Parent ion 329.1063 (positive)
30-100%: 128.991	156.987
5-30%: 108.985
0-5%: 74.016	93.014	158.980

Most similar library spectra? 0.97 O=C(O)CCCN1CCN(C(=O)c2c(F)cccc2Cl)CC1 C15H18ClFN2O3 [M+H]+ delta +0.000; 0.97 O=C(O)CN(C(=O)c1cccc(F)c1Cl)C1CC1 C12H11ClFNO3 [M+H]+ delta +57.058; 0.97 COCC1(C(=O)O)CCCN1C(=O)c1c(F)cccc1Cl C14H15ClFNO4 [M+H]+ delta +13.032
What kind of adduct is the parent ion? [M+H]+
Exact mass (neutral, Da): 328.0990
Formula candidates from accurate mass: C15H18ClFN2O3 (+0.1 ppm), C16H16N4O2S (-1.1 ppm), C14H10F2N8 (-1.9 ppm), C10H19Cl2FN6O (+2.7 ppm), C11H19F3N4S2 (-4.0 ppm); 67 CHNOPSFCl formulas within 10 ppm
Predicted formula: C15H18ClFN2O3
Assign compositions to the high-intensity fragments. 156.987 C7H3ClFO+, 128.991 C6H3ClF+
Rings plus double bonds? 7
Connectivity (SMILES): O=C(O)CCCN1CCN(C(=O)c2ccc(Cl)cc2F)CC1
MS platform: Bruker timsTOF Pro 2
Collision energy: 60 eV
CCS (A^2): 177.1
